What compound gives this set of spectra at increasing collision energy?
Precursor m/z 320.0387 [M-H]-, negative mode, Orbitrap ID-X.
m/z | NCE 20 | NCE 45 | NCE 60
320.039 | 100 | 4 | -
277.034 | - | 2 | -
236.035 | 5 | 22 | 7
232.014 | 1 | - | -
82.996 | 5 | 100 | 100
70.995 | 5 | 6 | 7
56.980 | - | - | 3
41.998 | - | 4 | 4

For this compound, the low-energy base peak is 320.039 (C18H10NO3S-) and the high-energy base peak is 82.996 (C4H3S-).
Question: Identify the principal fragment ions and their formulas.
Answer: 236.035 C14H6NO3-; 82.996 C4H3S-
Question: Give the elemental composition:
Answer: C18H11NO3S
Question: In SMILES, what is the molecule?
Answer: c1cc(NC(=O)c2cccs2)cc2oc3ccccc3c(=O)c12
